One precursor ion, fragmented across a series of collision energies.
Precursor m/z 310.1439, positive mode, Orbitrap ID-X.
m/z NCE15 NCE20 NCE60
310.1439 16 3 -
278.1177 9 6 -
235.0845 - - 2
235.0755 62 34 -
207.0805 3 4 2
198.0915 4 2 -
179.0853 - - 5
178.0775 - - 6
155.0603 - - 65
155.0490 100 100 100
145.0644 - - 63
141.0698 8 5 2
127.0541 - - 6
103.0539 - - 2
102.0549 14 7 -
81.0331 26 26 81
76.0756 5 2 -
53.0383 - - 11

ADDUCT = [M+H]+
FRAGMENTS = 235.0755 C16H11O2+, 155.0490 C11H7O+, 102.0549 C4H8NO2+, 81.0331 C5H5O+, 53.0383 C4H5+
FORMULA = C19H19NO3
SMILES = COCCN(Cc1ccoc1)C(=O)c1cccc2ccccc12
